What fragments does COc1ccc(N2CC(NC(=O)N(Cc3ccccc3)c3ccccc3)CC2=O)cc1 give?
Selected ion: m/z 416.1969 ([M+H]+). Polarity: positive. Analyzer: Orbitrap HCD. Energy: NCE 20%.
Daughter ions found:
91.0541 158 C7H7+
184.1117 27 C13H14N+
190.0860 999 C11H12NO2+
227.1178 919 C14H15N2O+
280.1331 51 C18H18NO2+
297.1596 136 C18H21N2O2+
416.1961 238 C25H26N3O3+
